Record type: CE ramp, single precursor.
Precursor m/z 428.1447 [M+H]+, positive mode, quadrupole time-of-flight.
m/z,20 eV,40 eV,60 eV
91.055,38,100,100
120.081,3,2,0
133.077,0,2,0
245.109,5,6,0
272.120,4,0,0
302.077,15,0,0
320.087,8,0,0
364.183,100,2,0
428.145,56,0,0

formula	C22H22FN3O3S
smiles	O=S(=O)(Cc1ccccc1)N1CCC2(CC1)CC2c1nnc(-c2cccc(F)c2)o1
